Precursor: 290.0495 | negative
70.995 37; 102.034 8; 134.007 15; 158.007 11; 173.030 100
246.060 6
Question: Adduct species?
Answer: [M-H]-
Question: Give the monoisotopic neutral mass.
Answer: 291.0565
Question: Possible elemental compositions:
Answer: C14H13NO4S (+0.9 ppm), C15H9N5S (-3.7 ppm), C12H12F3NO2S (+9.2 ppm); 46 CHNOPSFCl formulas within 10 ppm
Question: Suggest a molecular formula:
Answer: C14H13NO4S
Question: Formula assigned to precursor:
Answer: C14H12NO4S-
Question: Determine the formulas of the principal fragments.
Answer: 246.060 C13H12NO2S-; 173.030 C10H7NS-; 158.007 C9H4NS-
Question: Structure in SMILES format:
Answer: CCOC(=O)c1sc(-c2cccc(C(=O)O)c2)nc1C
Question: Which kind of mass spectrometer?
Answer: Bruker timsTOF Pro 2
Question: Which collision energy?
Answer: 40 eV
Question: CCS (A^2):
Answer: 187.2
